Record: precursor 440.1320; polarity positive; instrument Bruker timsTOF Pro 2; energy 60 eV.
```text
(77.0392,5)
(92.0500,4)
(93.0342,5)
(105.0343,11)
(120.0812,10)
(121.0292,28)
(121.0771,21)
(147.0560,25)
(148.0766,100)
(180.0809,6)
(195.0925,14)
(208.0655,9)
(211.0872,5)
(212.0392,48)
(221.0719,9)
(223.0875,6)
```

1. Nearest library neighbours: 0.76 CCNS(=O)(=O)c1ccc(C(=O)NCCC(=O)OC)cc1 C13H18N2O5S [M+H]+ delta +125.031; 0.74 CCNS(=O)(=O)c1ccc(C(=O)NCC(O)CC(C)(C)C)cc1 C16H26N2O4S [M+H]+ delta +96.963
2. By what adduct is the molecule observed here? [M+H]+
3. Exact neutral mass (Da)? 439.1236
4. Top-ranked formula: C19H25N3O5S2
5. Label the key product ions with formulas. 212.0392 C9H10NO3S+, 147.0560 C8H7N2O+, 121.0771 C7H9N2+
6. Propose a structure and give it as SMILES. CCCS(=O)(=O)Nc1cccc(NC(=O)c2ccc(S(=O)(=O)NCC)cc2)c1C
